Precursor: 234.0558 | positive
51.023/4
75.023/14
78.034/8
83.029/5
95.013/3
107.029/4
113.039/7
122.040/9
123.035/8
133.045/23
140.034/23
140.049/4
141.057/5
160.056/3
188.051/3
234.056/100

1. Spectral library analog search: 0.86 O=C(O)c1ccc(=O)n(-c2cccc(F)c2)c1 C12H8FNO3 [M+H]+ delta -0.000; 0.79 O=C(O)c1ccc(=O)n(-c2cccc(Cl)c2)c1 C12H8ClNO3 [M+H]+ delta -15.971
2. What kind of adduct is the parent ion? [M+H]+
3. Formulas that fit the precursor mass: C10H10F3NS (-0.3 ppm), C12H8FNO3 (-1.3 ppm), C7H9ClFN5O (+2.4 ppm); 9 CHNOPSFCl formulas within 5 ppm
4. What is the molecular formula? C12H8FNO3
5. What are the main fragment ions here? 188.051 C11H7FNO+, 160.056 C10H7FN+, 141.057 C10H7N+, 140.049 C10H6N+, 140.034 C6H6NO3+, 78.034 C5H4N+, 75.023 C6H3+
6. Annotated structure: c1(F)ccc(-n2cc(C(=O)O)ccc2=O)cc1
7. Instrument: Orbitrap ID-X, MSn scans merged into one pseudo-MS2
8. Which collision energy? stepped or merged NCE 20/40/45/60
